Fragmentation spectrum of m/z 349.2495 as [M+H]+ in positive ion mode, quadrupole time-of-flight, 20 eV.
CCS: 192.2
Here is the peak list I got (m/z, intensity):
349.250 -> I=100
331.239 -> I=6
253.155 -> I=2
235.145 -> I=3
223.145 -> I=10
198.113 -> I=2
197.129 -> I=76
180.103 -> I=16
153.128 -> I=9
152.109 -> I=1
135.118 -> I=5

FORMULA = C20H32N2O3
SMILES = O=C(NC1CCOC2(CCCCC2)C1)C1CCCN(C(=O)C2CC2)C1
